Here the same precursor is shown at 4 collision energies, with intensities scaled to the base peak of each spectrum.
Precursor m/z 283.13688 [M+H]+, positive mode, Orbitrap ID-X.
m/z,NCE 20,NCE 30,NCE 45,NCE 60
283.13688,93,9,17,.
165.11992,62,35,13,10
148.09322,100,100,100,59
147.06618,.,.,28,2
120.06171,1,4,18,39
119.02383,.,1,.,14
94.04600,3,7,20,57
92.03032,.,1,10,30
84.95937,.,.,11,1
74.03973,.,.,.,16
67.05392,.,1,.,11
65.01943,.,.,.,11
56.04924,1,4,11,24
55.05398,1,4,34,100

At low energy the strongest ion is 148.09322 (C7H12F2N+), but at high energy 55.05398 (C4H7+) outgrows it.
Main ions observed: 165.11992 C7H15F2N2+, 148.09322 C7H12F2N+, 120.06171 C5H8F2N+, 119.02383 C6H3N2O+, 94.04600 C3H6F2N+, 92.03032 C3H4F2N+, 74.03973 C3H5FN+, 67.05392 C5H7+
Formula: C13H16F2N4O
Q: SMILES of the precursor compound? N#Cc1ccc(C(=O)NC2CCN(CC(F)F)CC2)[nH]1
